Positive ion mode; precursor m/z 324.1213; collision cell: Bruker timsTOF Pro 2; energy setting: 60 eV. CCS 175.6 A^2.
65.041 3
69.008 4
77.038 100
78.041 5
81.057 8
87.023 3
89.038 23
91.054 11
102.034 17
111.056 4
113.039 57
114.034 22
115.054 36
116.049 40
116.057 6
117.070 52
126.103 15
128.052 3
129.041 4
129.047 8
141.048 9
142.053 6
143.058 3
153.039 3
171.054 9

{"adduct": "[M+H]+", "formula": "C15H13N7O2", "precursor_ion": "C15H14N7O2+", "fragments": "111.056 C5H7N2O+; 77.038 C6H5+; 69.008 C2HN2O+", "diagnostic_ions": "77.038 = phenyl", "rdbe": "13", "groups": "benzene ring; pyrazole", "smiles": "CCc1noc(Cn2nnc3c(cnn3-c3ccccc3)c2=O)n1"}
